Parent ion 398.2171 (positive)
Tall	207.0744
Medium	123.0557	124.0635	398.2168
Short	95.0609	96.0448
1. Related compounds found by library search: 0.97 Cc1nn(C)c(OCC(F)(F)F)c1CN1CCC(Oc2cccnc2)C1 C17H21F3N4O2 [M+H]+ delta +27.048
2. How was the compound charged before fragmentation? [M+H]+
3. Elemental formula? C19H26F3N5O
4. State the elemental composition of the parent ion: C19H27F3N5O+
5. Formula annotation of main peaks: 207.0744 C8H10F3N2O+; 123.0557 C6H7N2O+; 95.0609 C5H7N2+
6. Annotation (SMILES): Cc1cccc(NCC2CCN(Cc3c(C)nn(C)c3OCC(F)(F)F)C2)n1
7. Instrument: Bruker timsTOF Pro 2
8. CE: stepped 20/40/60 eV
9. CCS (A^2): 186.0
